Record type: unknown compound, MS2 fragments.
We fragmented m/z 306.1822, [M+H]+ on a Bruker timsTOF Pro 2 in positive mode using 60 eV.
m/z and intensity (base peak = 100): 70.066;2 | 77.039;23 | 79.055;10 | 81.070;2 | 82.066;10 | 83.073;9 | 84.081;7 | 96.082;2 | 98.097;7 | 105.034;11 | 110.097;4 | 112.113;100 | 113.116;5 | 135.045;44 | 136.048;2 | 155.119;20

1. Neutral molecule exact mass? 305.1739
2. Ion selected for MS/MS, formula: C16H24N3O3+
3. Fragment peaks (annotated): 155.119 C8H15N2O+; 135.045 C8H7O2+; 112.113 C7H14N+; 105.034 C7H5O+; 83.073 C5H9N+; 82.066 C5H8N+; 79.055 C6H7+; 77.039 C6H5+
4. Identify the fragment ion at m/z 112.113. C7H14N+
5. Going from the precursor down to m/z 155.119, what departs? C8H9NO2
6. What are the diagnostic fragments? 84.081 = tetrahydropyridinium (piperidine type); 77.039 = phenyl
7. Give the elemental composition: C16H23N3O3
8. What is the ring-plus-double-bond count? 7
9. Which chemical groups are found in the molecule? tertiary amine, urea, benzene ring, piperidine
10. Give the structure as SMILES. CN1CCC(CNC(=O)NCc2cccc3c2OCO3)CC1
